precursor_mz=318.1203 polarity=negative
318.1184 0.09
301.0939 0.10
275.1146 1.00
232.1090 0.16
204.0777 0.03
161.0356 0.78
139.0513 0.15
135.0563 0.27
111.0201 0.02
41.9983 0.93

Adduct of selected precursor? [M-H]-
Candidate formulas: C12H25ClF2NO2P (-1.2 ppm), C14H17N5O4 (-1.5 ppm), C8H23Cl2N7O2 (-4.5 ppm); 19 CHNOPSFCl formulas within 5 ppm
State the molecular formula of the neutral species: C14H17N5O4
Main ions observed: 275.1146 C13H15N4O3-; 161.0356 C8H5N2O2-; 41.9983 CNO-
Any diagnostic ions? 41.9983 = cyanate
Best-matching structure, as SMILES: NC(=O)NC(=O)c1cccc(NC(=O)CN2CCCNC2=O)c1
MS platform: Orbitrap ID-X, MSn scans merged into one pseudo-MS2
CE: merged NCE 15/20/40/60
